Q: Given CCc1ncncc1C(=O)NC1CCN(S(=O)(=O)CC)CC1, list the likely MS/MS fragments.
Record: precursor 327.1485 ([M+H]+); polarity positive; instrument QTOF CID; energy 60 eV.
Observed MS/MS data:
79.0304/14;80.0506/100;81.0343/6;81.0464/5;82.0665/34;84.0820/30;106.0534/5;107.0616/94;108.0455/56;121.0774/5;124.0507/4;133.0771/4;135.0567/98;148.0877/4;152.0832/4;176.0832/15
